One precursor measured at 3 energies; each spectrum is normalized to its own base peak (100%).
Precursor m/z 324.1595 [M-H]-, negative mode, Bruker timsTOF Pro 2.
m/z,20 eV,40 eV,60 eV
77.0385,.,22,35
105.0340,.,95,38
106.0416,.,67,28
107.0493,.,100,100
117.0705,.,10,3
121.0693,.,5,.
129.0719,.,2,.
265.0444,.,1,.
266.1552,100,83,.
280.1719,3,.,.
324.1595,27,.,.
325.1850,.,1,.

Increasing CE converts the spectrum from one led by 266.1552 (C18H20NO-) to one led by 107.0493 (C7H7O-).
- Elemental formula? C20H23NO3
- What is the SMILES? CN(Cc1ccc(OCC(=O)O)cc1)CC1CC1c1ccccc1
